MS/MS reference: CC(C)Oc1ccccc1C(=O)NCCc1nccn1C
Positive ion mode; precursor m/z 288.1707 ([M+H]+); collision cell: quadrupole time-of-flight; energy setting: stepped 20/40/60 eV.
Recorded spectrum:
|m/e|norm. int.|
|:---|:---|
|93.0340|16|
|97.0765|9|
|109.0764|64|
|121.0288|100|
|126.1030|32|
|145.0651|10|
|163.0759|22|
|246.1242|21|
|270.1607|7|
|288.1714|96|
